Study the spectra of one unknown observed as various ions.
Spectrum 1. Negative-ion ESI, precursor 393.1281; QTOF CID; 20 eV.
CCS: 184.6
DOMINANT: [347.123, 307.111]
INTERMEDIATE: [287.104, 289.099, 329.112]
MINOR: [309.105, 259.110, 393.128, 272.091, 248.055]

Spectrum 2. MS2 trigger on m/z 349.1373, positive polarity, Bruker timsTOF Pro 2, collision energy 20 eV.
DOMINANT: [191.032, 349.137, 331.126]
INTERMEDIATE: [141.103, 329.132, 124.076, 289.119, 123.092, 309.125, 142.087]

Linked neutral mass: 348.1299 from 393.1281 as [M+HCOO]-; 348.1300 from 349.1373 as [M+H]+
Give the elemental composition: C15H19F3N2O4. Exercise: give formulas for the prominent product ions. from the [M+H]+ precursor, 331.126 C15H18F3N2O3+; 329.132 C15H19F2N2O4+; 191.032 C8H6F3O2+; 141.103 C7H13N2O+; 124.076 C7H10NO+. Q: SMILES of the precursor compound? C1C(O)C(CC(=O)NC)CN1C(=O)c1c(C(F)(F)F)coc1CC.
